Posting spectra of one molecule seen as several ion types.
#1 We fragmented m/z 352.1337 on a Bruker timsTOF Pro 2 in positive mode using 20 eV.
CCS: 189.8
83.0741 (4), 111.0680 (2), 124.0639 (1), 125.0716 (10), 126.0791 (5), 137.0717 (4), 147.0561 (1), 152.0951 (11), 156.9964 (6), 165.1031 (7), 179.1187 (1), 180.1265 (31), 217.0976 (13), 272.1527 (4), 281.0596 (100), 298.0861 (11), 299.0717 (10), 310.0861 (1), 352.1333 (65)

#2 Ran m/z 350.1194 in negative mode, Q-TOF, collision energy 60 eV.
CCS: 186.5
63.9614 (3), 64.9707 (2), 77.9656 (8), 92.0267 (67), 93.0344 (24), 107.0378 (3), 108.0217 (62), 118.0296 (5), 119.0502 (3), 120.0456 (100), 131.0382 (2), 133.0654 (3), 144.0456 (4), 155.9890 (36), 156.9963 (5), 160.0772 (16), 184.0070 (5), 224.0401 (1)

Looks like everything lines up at 351.1264 from 352.1337 as [M+H]+; 351.1267 from 350.1194 as [M-H]- neutral.
Q: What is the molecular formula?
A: C16H21N3O4S
Q: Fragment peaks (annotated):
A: from the [M-H]- precursor, 184.0070 C7H6NO3S-, 156.9963 C6H5O3S-, 93.0344 C6H5O-, 77.9656 NO2S-, 63.9614 O2S-
Q: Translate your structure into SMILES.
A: CC(C)c1nnc(COc2ccc(S(=O)(=O)NCC3CC3)cc2)o1
